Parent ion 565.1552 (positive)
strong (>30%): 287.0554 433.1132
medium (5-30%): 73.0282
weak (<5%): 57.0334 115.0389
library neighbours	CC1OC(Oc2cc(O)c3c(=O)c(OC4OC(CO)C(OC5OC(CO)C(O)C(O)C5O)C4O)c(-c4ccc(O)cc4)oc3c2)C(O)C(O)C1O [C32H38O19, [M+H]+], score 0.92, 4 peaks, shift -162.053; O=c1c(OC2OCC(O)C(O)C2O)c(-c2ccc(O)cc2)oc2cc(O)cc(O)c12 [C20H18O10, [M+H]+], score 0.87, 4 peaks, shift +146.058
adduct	[M+H]+
neutral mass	564.1479
formula	C26H28O14
precursor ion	C26H29O14+
fragments	433.1132 C21H21O10+; 287.0554 C15H11O6+; 73.0282 C3H5O2+
rdbe	13
class	Phenylpropanoids and polyketides > Flavonoids > Flavonoid glycosides
np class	Shikimates and Phenylpropanoids > Flavonoids
groups	phenol, alcohol, glycoside, benzene ring
smiles	CC1OC(Oc2cc(O)c3c(=O)c(OC4OCC(O)C(O)C4O)c(-c4ccc(O)cc4)oc3c2)C(O)C(O)C1O
name	Kaenpferol 3-xyloside 7-rhamnoside
reported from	Vicia faba, Lotus tenuis, Lotus hirsutus, Lotus edulis
instrument	Orbitrap ID-X
collision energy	20% (normalized)
